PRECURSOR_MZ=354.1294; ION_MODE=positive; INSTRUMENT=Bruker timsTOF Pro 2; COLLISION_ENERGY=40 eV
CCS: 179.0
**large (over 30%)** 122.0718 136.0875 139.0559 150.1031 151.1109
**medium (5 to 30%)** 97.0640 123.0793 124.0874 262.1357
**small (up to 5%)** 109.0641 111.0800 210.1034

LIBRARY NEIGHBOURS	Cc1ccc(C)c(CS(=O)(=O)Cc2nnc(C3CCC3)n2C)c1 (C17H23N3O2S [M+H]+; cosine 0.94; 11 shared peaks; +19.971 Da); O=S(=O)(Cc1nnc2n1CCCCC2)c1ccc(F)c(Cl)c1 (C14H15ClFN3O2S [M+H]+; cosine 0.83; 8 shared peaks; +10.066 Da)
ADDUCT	[M+H]+
CANDIDATE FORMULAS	C16H20FN3O3S (+3.3 ppm), C13H25Cl2N5S (+3.8 ppm), C8H16F5N7O3 (-3.8 ppm), C15H20ClN5O3 (-9.5 ppm); 79 CHNOPSFCl formulas within 10 ppm
FORMULA	C16H20FN3O3S
SMILES	c1(C2CCC2)nnc(CS(=O)(=O)Cc2ccc(OC)c(F)c2)n1C
